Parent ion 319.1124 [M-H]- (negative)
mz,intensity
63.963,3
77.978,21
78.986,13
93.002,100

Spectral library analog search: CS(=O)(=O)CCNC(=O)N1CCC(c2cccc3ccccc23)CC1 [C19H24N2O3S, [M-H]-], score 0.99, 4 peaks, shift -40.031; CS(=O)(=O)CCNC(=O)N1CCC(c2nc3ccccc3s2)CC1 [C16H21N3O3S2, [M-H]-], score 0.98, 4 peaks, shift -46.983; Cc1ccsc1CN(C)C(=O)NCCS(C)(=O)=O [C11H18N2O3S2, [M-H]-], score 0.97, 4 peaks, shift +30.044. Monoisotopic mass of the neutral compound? 320.1195. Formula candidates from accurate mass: C16H20N2O3S (+0.7 ppm), C12H23ClF2O5 (-1.7 ppm), C16H17FN2O4 (+7.6 ppm), C13H22Cl2N4O (+8.2 ppm), C13H24N2O3S2 (-9.9 ppm); 55 CHNOPSFCl formulas within 10 ppm. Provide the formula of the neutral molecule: C16H20N2O3S. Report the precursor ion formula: C16H19N2O3S-. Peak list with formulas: 93.002 C2H5O2S-, 78.986 CH3O2S-, 77.978 CH2O2S-. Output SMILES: c1(CN(C)C(=O)NCCS(C)(=O)=O)cccc2ccccc12. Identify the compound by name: 3-(2-methanesulfonylethyl)-1-methyl-1-[(naphthalen-1-yl)methyl]urea. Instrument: Bruker timsTOF Pro 2. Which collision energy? 40 eV. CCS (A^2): 177.1.
